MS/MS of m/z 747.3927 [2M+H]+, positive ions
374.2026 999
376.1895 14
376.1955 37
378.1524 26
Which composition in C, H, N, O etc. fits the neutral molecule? C19H27N5OS. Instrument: Bruker timsTOF Pro 2. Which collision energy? 20 eV. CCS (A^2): 281.6.
